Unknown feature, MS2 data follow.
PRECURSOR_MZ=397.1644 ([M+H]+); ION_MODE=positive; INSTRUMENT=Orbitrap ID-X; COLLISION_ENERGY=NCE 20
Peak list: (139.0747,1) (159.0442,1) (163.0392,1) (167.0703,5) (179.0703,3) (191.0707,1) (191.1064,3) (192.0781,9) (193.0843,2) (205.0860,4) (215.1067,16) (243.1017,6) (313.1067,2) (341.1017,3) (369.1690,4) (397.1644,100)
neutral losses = CO (carbon monoxide) to 369.1690
formula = C23H24O6
class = Isoflavonoids
smiles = C1c2c(ccc3c2OC2COc4cc(OC)c(OC)cc4C2C3=O)OC1C(C)C
name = Dihydrorotenone
